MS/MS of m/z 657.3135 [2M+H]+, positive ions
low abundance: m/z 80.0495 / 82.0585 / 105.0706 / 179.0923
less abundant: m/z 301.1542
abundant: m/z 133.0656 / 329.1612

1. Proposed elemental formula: C17H20N4O3
2. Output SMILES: Cc1cc(C)cc(C(=O)NC2CC(C(=O)O)CC2n2ccnn2)c1
3. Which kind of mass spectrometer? Bruker timsTOF Pro 2
4. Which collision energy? 20/40/60 eV combined
5. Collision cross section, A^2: 249.6
